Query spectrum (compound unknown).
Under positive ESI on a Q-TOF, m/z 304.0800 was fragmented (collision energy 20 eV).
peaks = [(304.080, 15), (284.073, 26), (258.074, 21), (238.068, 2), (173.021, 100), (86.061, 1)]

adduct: [M+H]+
formula: C13H12F3NO4
groups: carboxylic acid, amide, benzene ring, morpholine, trifluoromethyl
name: 4-[2-(trifluoromethyl)benzoyl]morpholine-2-carboxylic acid
smiles: O=C(O)C1CN(C(=O)c2ccccc2C(F)(F)F)CCO1
